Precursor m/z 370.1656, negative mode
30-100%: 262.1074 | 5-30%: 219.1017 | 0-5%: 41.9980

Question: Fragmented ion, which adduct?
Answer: [M-H]-
Question: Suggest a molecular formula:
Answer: C21H25NO5
Question: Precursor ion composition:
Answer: C21H24NO5-
Question: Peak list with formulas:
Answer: 262.1074 C14H16NO4-, 219.1017 C13H15O3-
Question: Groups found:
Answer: carboxylic acid, carbamate, benzene ring
Question: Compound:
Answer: Z-TYR(TBU)-OH
Question: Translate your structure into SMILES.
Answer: C(Cc1ccc(OC(C)(C)C)cc1)(NC(=O)OCc1ccccc1)C(=O)O
Question: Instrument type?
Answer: Orbitrap ID-X
Question: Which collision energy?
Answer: NCE 20%
